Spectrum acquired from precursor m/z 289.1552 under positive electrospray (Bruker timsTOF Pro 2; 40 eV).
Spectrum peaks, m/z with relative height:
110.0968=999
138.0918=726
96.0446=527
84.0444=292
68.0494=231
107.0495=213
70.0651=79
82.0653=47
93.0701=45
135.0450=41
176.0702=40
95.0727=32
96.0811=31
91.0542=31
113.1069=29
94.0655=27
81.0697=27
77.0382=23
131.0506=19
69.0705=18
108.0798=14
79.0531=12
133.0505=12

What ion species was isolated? [M+H]+. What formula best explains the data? C16H20N2O3. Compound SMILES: CC1CC1N1CC(NC(=O)Cc2ccccc2O)CC1=O.
